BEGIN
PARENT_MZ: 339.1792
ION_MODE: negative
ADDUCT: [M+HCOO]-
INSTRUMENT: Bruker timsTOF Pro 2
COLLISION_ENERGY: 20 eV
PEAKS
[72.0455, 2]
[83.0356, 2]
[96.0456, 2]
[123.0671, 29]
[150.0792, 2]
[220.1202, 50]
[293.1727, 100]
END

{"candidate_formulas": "C13H22N6O2 (+1.9 ppm), C12H26N2O6 (+6.5 ppm), C15H31ClOS (+8.8 ppm); 16 CHNOPSFCl formulas within 10 ppm", "formula": "C13H22N6O2", "fragments": "293.1727 C13H21N6O2-; 220.1202 C10H14N5O-; 123.0671 C5H7N4-", "neutral_losses": "CH2O2 (formic acid from the adduct) to 293.1727", "groups": "amide, alcohol, tertiary amine, piperidine", "smiles": "n1nc(CN2CCCC(O)(CC(=O)NC)C2)n(C2CC2)n1"}
